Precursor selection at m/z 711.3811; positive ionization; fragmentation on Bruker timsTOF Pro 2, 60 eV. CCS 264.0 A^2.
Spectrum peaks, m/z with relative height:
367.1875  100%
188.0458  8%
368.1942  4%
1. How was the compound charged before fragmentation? [2M+Na]+
2. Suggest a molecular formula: C17H24N6O2
3. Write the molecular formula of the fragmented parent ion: C34H48N12NaO4+
4. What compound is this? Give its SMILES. COc1cncc(C(=O)NCC2CCCN(C)C2c2ccnn2C)n1
5. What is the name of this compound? 6-methoxy-N-{[(2R,3S)-1-methyl-2-(1-methyl-1H-pyrazol-5-yl)piperidin-3-yl]methyl}pyrazine-2-carboxamide
